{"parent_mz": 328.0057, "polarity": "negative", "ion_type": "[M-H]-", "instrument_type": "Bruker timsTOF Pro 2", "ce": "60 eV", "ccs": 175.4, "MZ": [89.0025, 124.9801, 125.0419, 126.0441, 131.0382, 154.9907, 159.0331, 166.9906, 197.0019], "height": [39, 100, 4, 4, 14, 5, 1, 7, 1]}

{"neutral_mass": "329.0125", "precursor_ion": "C13H11ClNO5S-", "fragments": "166.9906 C8H4ClO2-, 124.9801 C6H2ClO-, 89.0025 C6HO-", "formula": "C13H12ClNO5S", "rdbe": "8", "groups": "carboxylic acid; amide; thioether; benzene ring; aryl chloride", "smiles": "O=C(NC1(C(=O)O)CCSC1)c1cc(Cl)c2c(c1)OCO2", "name": "3-(7-chloro-1,3-dioxaindane-5-amido)thiolane-3-carboxylic acid"}
